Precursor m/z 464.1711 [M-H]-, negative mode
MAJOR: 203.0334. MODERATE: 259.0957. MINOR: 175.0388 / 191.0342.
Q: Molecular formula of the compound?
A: C26H27NO7
Q: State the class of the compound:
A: Carboxylic acids and derivatives
Q: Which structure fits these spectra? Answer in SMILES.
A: Cc1cc(=O)oc2c3c(cc(OCC(=O)NC(Cc4ccccc4)C(=O)O)c12)OC(C)(C)CC3
Q: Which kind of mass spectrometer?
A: Orbitrap ID-X
Q: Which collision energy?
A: NCE 60%
